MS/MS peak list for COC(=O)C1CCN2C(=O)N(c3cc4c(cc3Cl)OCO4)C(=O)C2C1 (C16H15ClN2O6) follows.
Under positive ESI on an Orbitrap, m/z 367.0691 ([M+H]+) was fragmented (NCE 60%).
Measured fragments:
+++ (30-100%): 82.065 [C5H8N+]
++ (5-30%): 55.054 [C4H7+] 82.029 [C4H4NO+] 84.080 [C5H10N+] 110.060 [C6H8NO+] 139.989 [C6H3ClNO+] 167.984 [C7H3ClNO2+] 255.076 [C14H11N2O3+]
